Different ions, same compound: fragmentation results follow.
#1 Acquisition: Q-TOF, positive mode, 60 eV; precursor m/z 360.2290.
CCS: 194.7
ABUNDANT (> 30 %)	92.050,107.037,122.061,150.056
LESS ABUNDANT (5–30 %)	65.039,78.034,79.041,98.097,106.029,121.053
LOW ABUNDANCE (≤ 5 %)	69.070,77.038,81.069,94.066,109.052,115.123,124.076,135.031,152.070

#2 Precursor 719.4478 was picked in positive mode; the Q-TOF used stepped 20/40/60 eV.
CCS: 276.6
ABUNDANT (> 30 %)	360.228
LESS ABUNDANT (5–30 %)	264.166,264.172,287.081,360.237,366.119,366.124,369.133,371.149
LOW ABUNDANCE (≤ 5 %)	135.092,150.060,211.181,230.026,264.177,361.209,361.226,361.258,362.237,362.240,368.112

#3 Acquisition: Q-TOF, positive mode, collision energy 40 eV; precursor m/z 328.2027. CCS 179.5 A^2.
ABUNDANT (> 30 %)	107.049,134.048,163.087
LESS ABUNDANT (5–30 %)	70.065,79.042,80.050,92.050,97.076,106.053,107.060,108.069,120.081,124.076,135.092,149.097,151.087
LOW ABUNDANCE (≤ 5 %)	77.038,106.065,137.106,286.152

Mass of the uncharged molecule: 359.2217 from 360.2290 as [M+H]+; 359.2203 from 719.4478 as [2M+H]+; 359.2216 from 328.2027 as [M+H-CH3OH]+.
1. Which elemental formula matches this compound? C20H29N3O3
2. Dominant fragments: from the [M+H-CH3OH]+ precursor, 163.087 C9H11N2O+, 134.048 C7H6N2O+, 120.081 C8H10N+, 108.069 C6H8N2+, 107.049 C7H7O+
3. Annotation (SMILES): COc1cncc(C(=O)N2CC(NC(=O)C3CC(C)C3)C(C)(C)C2)c1C
